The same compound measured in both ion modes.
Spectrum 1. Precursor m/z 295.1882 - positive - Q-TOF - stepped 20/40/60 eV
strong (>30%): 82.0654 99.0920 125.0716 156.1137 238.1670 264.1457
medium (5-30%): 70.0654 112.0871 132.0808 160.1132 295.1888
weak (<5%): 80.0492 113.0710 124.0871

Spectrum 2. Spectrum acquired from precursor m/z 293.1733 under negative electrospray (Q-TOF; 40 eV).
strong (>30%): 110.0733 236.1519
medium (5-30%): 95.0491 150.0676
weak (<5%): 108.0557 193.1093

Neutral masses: 294.1809 from 295.1882 as [M+H]+, 294.1806 from 293.1733 as [M-H]-.
FORMULA: C13H22N6O2
FRAGMENTS: from the [M+H]+ precursor, 264.1457 C12H18N5O2+; 238.1670 C11H20N5O+; 125.0716 C6H9N2O+; 99.0920 C5H11N2+; 82.0654 C5H8N+
NAME: N-(1,3-dimethyl-1H-pyrazol-5-yl)-2-{3-[(methylcarbamoyl)amino]pyrrolidin-1-yl}acetamide
SMILES: CNC(=O)NC1CCN(CC(=O)Nc2cc(C)nn2C)C1
